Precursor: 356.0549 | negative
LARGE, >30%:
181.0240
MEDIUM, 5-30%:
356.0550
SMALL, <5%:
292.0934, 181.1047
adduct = [M-H]-
candidate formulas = C14H16FN3O3S2 (+1.3 ppm), C10H16FN3O8S (-5.7 ppm), C15H17FNO4PS (+6.1 ppm), C11H12ClN7O5 (+9.3 ppm); 127 CHNOPSFCl formulas within 10 ppm
formula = C14H16FN3O3S2
smiles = Cc1cc2sc(NC(=O)NC3(C)CCS(=O)(=O)C3)nc2cc1F
name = 3-(5-fluoro-6-methyl-1,3-benzothiazol-2-yl)-1-(3-methyl-1,1-dioxo-1lambda6-thiolan-3-yl)urea
instrument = Bruker timsTOF Pro 2
collision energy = 20 eV
ccs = 183.2
